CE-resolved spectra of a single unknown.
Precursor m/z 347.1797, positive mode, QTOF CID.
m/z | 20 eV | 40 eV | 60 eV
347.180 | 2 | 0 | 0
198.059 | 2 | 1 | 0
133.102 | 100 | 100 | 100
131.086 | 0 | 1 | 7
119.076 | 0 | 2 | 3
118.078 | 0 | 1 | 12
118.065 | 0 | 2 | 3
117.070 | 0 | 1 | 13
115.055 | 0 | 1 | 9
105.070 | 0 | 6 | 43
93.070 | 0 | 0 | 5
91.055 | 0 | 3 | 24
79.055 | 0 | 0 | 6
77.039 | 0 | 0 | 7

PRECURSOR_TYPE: [M+H]+. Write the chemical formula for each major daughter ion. 133.102 C10H13+, 118.078 C9H10+, 117.070 C9H9+, 105.070 C8H9+, 91.055 C7H7+. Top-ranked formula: C19H26N2O2S. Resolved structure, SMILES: Cc1cc(C)c(CNC(C)c2cccc(NS(C)(=O)=O)c2)cc1C.
